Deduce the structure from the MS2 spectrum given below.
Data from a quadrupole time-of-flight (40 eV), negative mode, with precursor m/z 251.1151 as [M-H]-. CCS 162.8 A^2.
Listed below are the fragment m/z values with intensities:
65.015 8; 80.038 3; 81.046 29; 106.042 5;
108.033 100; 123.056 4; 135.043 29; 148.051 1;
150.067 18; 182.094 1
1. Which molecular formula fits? C11H16N4O3
2. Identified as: 3-(2-methoxyethyl)-1-(3-methyl-1H-pyrazole-5-carbonyl)imidazolidin-4-one
3. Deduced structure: COCCN1CN(C(=O)c2cc(C)n[nH]2)CC1=O
